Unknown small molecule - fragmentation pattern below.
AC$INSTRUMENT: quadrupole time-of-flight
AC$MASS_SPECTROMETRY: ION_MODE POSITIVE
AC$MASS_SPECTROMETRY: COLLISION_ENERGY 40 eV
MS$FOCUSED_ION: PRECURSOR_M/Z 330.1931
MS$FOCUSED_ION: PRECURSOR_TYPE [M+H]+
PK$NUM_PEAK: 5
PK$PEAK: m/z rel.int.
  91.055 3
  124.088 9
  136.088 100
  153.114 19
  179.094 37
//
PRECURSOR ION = C17H24N5O2+
FRAGMENTS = 179.094 C8H11N4O+; 153.114 C7H13N4+; 136.088 C7H10N3+; 124.088 C6H10N3+; 91.055 C7H7+
FORMULA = C17H23N5O2
RDBE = 9
SMILES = C(=O)(NCc1nnc2n1CCCC2)NC(CO)Cc1ccccc1
